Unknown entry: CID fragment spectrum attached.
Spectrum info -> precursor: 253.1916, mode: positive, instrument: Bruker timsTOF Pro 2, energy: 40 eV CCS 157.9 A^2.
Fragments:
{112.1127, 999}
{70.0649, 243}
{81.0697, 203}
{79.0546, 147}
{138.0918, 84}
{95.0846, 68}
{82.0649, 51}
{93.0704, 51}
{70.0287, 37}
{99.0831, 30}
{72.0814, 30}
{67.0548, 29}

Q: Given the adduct [M+H-H2O]+, what is the neutral mass? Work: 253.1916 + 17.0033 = 270.1949 Da.
Candidate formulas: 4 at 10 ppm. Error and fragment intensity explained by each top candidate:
C14H26N2O3 +2.0 ppm, 98%
C7H23FN8O2 +7.7 ppm, 69%
Formula C14H26N2O3 matches the most product ion signal (+2.0 ppm, 3 rings plus double bonds).
Assigned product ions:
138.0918 C8H12NO+, loss of C6H13NO
112.1127 C7H14N+, loss of C7H11NO2
95.0846 C7H11+, loss of C7H14N2O2
93.0704 C7H9+, loss of C7H16N2O2
82.0649 C5H8N+, loss of C9H17NO2
81.0697 C6H9+, loss of C8H16N2O2
79.0546 C6H7+, loss of C8H18N2O2
70.0649 C4H8N+, loss of C10H17NO2
70.0287 C3H4NO+, loss of C11H21NO
Fragment-to-structure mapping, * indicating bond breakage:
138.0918 *C(=O)N(CC(*)(C)C)C1CC1
112.1127 *N(CC(*)(C)C)C1CC1
70.0649 *CN(*)C1CC1
Verdict: CC(C)(O)CN(C(=O)NC1CCCOCC1)C1CC1 (formula C14H26N2O3).
